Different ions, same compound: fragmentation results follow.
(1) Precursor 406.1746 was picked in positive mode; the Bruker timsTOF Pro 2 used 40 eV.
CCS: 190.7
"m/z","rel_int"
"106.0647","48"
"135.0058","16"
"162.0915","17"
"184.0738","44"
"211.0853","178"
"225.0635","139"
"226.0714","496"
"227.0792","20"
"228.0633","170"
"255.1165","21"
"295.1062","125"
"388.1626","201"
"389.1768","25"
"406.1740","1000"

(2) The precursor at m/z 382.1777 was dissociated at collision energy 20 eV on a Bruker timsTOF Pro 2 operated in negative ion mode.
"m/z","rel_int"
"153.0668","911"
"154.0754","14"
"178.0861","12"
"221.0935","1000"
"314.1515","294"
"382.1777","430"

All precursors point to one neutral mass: 383.1854 from 406.1746 as [M+Na]+; 383.1850 from 382.1777 as [M-H]-.
{"formula": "C21H25N3O4", "fragments": "from the [M+Na]+ precursor, 388.1626 C21H23N3NaO3+; 228.0633 C11H11NNaO3+; 226.0714 C11H11N2NaO2+; 225.0635 C11H10N2NaO2+; 211.0853 C11H12N2NaO+", "smiles": "CCNC(=O)c1ccc(CNC(=O)C2CCCCN2C(=O)c2ccco2)cc1"}
